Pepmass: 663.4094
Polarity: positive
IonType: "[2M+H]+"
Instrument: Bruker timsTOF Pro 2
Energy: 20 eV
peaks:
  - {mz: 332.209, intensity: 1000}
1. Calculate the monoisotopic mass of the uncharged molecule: 331.2008
2. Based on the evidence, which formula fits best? C17H25N5O2
